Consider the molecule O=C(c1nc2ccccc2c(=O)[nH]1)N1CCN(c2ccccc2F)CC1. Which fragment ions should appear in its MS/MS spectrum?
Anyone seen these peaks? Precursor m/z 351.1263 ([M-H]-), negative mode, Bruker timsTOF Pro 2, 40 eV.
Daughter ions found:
**TALL (over 30%)** 145.0413
**MEDIUM (5 to 30%)** 102.0350 [C7H4N-],110.0414 [C6H5FN-],214.0629 [C11H8N3O2-],234.0681,248.0817,323.1319 [C18H16FN4O-],351.1263 [C19H16FN4O2-]
Ion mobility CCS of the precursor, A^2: 188.5
